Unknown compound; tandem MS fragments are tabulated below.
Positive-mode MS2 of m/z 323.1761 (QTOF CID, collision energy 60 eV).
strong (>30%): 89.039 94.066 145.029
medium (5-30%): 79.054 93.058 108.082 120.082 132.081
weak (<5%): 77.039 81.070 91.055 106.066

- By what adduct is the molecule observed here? [M+H]+
- Predicted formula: C20H22N2O2
- SMILES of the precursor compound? Cn1cccc1C1CCCCCN1C(=O)c1cc2ccccc2o1
